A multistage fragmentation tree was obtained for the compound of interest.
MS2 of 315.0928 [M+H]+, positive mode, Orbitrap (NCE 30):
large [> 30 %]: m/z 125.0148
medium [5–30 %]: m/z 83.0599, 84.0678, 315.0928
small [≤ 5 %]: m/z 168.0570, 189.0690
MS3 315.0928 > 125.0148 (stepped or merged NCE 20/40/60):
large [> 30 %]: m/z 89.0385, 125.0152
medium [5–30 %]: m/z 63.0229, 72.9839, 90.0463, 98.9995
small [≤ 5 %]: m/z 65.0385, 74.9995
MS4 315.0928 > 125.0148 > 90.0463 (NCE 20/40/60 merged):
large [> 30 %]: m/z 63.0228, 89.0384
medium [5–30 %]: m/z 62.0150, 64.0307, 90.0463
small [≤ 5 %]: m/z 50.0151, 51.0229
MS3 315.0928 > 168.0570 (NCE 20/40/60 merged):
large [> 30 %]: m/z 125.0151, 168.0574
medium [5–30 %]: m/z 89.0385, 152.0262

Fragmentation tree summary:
C14H20ClN2O2S+ -(C7H14N2O2S)-> C7H6Cl+ -(Cl)-> C7H6+
C14H20ClN2O2S+ -(C5H9NO2S)-> C9H11ClN+
Identify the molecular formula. C14H19ClN2O2S
Any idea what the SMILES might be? O=S(=O)(C1CC1)N1CCN(Cc2ccc(Cl)cc2)CC1
